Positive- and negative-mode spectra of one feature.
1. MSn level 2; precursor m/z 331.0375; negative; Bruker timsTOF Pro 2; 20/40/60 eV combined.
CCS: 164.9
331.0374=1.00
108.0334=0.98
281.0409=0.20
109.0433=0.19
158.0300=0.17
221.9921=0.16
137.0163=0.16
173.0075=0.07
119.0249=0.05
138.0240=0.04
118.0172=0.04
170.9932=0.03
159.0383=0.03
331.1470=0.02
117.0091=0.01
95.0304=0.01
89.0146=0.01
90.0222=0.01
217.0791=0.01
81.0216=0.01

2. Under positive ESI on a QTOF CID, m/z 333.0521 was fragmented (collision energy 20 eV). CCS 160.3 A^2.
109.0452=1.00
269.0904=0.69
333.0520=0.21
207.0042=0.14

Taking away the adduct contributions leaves 332.0448 from 331.0375 as [M-H]-, 332.0448 from 333.0521 as [M+H]+.
{"formula": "C13H11F3N2O3S", "fragments": "from the [M+H]+ precursor, 109.0452 C7H6F+", "smiles": "O=S(=O)(Cc1cccc(F)c1)Nc1ncccc1OC(F)F"}
